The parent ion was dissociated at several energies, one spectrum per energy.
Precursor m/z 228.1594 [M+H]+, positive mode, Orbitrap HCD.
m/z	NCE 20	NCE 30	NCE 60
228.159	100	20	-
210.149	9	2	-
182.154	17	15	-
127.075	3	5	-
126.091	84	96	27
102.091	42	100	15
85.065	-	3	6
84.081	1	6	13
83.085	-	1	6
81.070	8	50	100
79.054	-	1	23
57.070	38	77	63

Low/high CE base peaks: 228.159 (C12H22NO3+) / 81.070 (C6H9+).
What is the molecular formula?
C12H21NO3
Give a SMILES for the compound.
CC(C)(C)C(=O)NC1CCC(C(=O)O)CC1
